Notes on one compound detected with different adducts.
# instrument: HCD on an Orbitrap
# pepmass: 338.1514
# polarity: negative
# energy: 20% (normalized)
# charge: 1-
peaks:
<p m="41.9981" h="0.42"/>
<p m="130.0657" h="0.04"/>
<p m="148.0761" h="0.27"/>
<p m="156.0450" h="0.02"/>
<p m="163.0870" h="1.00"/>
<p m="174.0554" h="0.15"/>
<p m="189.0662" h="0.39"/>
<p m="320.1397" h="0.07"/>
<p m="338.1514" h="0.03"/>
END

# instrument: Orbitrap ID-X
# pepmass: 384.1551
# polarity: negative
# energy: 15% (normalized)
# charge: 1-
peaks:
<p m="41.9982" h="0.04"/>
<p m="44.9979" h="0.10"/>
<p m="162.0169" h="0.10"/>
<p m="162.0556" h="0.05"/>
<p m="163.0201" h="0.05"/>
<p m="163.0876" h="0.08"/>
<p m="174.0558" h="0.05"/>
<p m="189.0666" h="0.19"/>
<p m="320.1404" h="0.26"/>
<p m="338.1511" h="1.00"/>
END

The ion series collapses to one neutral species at 339.1587 from 338.1514 as [M-H]-, 339.1569 from 384.1551 as [M+HCOO]-.
formula	C19H21N3O3
fragments	from the [M+HCOO]- precursor, 338.1511 C19H20N3O3-, 320.1404 C19H18N3O2-, 189.0666 C10H9N2O2-, 163.0876 C9H11N2O-, 162.0556 C9H8NO2-
smiles	O=C(NCCNC(=O)c1ccccc1)NC1c2ccccc2CC1O
